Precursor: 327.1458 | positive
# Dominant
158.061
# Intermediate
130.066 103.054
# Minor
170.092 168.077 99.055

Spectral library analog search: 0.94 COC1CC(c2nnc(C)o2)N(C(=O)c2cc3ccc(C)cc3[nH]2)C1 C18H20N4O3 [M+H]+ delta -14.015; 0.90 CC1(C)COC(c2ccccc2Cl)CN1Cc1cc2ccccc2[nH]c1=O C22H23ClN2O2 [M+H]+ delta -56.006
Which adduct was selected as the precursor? [M+H]+
Chemical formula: C17H18N4O3
Can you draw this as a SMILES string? Cc1ccc2cc(C(=O)N3CCOC(c4nnc(C)o4)C3)[nH]c2c1
What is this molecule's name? 6-methyl-2-[2-(5-methyl-1,3,4-oxadiazol-2-yl)morpholine-4-carbonyl]-1H-indole
Which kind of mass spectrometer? Bruker timsTOF Pro 2
Energy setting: 40 eV
CCS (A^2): 177.6
